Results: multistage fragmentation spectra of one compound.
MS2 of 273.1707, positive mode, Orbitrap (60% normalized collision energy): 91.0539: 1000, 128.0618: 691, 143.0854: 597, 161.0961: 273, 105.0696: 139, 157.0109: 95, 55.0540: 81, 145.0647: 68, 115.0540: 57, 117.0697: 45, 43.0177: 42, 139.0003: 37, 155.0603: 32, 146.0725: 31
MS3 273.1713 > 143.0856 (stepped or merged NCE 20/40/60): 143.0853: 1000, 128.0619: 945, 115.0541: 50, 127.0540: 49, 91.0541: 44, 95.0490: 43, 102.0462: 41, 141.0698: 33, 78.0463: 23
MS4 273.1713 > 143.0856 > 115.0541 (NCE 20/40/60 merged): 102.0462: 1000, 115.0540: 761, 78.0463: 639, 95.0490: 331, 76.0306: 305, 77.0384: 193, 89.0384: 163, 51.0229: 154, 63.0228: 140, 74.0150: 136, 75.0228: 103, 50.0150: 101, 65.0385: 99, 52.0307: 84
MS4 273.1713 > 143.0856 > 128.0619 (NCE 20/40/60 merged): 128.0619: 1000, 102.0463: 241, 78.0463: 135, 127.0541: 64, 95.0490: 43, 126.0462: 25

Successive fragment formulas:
C15H21N4O+ -(C4H10N4O)-> C11H11+ -(C2H4)-> C9H7+
C15H21N4O+ -(C4H10N4O)-> C11H11+ -(CH3)-> C10H8+
{"adduct": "[M+H]+", "formula": "C15H20N4O", "smiles": "c1ccc(C(=O)N(C)Cc2ncn[nH]2)c(C(C)(C)C)c1"}
